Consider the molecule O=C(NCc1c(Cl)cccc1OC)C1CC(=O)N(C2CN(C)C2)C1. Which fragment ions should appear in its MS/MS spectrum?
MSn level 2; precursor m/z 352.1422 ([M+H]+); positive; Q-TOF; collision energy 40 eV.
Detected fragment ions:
70.0653:15 "C4H8N+" | 91.0541:6 "C7H7+" | 96.0810:3 "C6H10N+" | 99.0919:7 "C5H11N2+" | 110.0600:4 "C6H8NO+" | 119.0487:3 "C8H7O+" | 124.0768:9 "C7H10NO+" | 125.0158:40 "C7H6Cl+" | 127.0316:14 "C7H8Cl+" | 138.0552:3 "C7H8NO2+" | 153.1030:7 "C8H13N2O+" | 155.0266:100 "C8H8ClO+" | 167.0814:6 "C8H11N2O2+" | 323.1184:2 "C16H20ClN2O3+".
Ion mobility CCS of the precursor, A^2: 184.4
